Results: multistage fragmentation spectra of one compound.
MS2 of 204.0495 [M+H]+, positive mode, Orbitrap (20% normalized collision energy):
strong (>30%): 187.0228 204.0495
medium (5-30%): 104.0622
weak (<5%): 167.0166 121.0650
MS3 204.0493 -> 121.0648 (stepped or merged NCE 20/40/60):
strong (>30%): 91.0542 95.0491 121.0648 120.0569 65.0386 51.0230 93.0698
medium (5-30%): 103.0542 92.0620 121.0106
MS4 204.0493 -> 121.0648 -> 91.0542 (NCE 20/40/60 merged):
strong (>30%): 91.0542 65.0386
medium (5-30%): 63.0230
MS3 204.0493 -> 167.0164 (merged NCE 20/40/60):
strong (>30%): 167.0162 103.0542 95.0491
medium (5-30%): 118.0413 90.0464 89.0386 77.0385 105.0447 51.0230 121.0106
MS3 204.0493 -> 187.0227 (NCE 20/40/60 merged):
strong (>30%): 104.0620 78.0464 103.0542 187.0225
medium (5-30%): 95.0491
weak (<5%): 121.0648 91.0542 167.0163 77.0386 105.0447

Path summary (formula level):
C8H11FNO2S+ -(FH4N)-> C8H7O2S+
C8H11FNO2S+ -(H3N)-> C8H8FO2S+
Question: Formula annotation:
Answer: C8H10FNO2S
Question: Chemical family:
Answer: Phenethylamines
Question: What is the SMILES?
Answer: NCCc1ccc(S(=O)(=O)F)cc1
